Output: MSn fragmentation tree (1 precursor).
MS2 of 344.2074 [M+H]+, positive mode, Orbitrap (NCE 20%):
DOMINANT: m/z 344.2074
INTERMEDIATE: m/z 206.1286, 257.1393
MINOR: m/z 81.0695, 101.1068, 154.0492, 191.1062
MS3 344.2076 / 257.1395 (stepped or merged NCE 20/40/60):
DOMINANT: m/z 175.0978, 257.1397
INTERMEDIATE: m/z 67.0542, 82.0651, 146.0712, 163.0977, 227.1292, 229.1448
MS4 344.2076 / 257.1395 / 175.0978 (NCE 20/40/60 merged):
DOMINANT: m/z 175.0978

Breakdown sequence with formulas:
C18H26N5O2+, minus C4H9NO gives C14H17N4O+, minus C5H6O gives C9H11N4+
FORMULA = C18H25N5O2
SMILES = c1nc(N2CCC(C(=O)N3CCOCC3)CC2)c2c(CC)c[nH]c2n1
